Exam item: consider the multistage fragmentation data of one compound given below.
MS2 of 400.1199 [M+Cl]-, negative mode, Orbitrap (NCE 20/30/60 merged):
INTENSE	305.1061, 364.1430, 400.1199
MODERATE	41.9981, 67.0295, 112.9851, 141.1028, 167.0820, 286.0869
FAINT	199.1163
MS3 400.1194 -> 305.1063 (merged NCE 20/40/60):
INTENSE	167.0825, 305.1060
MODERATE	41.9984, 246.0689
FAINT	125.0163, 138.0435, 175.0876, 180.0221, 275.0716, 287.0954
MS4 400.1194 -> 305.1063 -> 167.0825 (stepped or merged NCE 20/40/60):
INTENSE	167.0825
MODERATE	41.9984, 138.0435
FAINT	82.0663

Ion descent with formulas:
C18H24Cl2N3O3- -(C2H6ClNO)-> C16H18ClN2O2- -(C8H7Cl)-> C8H11N2O2-
{"formula": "C18H24ClN3O3", "smiles": "C1CCC(NC(=O)CC(NC(C)=O)c2ccc(Cl)cc2)(C(=O)NC)C1", "name": "1-[3-(4-chlorophenyl)-3-acetamidopropanamido]-N-methylcyclopentane-1-carboxamide"}
